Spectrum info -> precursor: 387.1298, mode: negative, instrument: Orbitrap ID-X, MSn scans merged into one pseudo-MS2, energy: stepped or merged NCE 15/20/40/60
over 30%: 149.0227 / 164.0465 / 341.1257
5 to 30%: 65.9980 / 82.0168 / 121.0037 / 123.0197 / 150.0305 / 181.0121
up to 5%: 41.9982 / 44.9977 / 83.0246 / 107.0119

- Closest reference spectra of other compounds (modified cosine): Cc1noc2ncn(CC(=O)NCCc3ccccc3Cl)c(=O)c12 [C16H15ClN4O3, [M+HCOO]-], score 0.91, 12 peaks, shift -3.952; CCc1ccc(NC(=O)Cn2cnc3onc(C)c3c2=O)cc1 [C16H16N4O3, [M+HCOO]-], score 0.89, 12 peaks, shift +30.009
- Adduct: [M+HCOO]-
- Formulas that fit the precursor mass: C12H18F4N4O3 (+0.3 ppm), C12H19ClN8O2 (-1.0 ppm), C17H18N4O4 (-3.5 ppm); 35 CHNOPSFCl formulas within 5 ppm
- Molecular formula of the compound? C17H18N4O4
- Which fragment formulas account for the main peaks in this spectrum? 341.1257 C17H17N4O4-, 164.0465 C7H6N3O2-, 149.0227 C6H3N3O2-
- Which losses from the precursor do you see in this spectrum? CH2O2 (formic acid from the adduct) to 341.1257
- Fingerprint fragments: 41.9982 = cyanate
- Molecular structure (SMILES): CCOc1ccc(CNC(=O)Cn2cnc3onc(C)c3c2=O)cc1
- Name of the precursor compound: N-[(4-ETHOXYPHENYL)METHYL]-2-{3-METHYL-4-OXO-4H,5H-[1,2]OXAZOLO[5,4-D]PYRIMIDIN-5-YL}ACETAMIDE
